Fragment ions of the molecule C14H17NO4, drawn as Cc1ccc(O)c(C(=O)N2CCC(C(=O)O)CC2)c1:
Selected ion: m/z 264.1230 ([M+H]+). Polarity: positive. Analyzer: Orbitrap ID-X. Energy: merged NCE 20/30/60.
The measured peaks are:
- High: 130.086 [C6H12NO2+] / 135.044 [C8H7O2+]
- Mid: 77.038 [C6H5+] / 79.054 [C6H7+] / 84.080 [C5H10N+] / 95.049 [C6H7O+] / 107.049 [C7H7O+] / 112.075 [C6H10NO+] / 264.123 [C14H18NO4+]
- Low: 56.049 [C3H6N+] / 67.054 [C5H7+]
